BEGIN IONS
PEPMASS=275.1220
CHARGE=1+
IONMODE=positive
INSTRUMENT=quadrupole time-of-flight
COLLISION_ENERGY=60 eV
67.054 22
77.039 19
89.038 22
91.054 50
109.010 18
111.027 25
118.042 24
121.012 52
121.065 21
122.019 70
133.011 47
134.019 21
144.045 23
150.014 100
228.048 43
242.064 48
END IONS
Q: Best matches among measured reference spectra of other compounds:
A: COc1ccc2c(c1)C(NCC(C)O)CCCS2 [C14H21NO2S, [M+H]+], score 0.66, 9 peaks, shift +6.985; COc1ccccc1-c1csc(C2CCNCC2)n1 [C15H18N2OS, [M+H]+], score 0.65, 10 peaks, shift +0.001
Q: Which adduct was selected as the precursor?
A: [M+H]+
Q: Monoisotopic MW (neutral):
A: 274.1140
Q: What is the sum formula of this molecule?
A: C15H18N2OS
Q: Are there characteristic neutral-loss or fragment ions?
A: 77.039 = phenyl
Q: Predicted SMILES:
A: COc1ccccc1-c1csc(C2(N)CCCC2)n1
